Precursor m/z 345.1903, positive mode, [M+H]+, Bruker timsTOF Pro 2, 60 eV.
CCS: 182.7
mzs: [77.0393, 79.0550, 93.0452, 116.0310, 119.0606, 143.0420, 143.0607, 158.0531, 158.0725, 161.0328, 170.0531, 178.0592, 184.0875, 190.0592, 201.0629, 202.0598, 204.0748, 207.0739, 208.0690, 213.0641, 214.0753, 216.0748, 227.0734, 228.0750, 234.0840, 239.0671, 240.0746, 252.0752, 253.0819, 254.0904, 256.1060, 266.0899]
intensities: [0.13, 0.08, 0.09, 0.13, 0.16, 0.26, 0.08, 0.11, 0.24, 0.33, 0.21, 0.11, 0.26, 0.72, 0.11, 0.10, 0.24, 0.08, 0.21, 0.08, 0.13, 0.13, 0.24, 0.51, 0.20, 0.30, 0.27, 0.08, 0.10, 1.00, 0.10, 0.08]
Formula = C16H23F3N4O
Groups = tertiary amine; aniline nitrogen; pyrrolidine; pyrimidine; trifluoromethyl
Smiles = Cc1cc(C(F)(F)F)nc(N2CC(N(C)C)C3(CCOCC3)C2)n1
